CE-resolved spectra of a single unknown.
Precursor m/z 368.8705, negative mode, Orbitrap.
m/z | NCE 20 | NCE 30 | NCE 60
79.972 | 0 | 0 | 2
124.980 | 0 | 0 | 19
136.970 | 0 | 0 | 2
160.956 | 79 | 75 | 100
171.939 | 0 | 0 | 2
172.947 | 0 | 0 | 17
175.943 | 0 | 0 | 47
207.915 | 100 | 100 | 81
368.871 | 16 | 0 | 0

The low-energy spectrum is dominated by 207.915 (C6H2Cl2O2S-), the high-energy spectrum by 160.956 (C6H3Cl2O-).
{"adduct": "[M-H]-", "formula": "C12H6Cl4O3S", "smiles": "[O-][S+](c1cc(Cl)cc(Cl)c1O)c1cc(Cl)cc(Cl)c1O", "name": "Bithionoloxide"}
